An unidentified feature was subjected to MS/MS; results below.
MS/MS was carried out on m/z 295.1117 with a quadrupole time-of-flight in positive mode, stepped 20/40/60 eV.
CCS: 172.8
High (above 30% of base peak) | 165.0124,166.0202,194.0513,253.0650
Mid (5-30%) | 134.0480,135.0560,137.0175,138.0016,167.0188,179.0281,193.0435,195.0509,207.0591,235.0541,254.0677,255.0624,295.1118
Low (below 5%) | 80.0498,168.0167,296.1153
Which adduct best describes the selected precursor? [M+H]+. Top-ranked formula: C14H18N2O3S. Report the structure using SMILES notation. CCOc1ccc2nc(SCC(=O)OC(C)C)[nH]c2c1.
